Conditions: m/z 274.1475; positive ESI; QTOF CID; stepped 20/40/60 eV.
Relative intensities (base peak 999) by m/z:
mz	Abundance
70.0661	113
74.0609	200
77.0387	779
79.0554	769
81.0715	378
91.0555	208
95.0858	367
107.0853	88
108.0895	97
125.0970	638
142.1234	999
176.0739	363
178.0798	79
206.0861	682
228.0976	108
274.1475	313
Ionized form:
[M+H]+
Proposed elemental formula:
C13H23NO3S
SMILES:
C12(CCC1)CC(NS(=O)(=O)CC1CCC1)CCO2
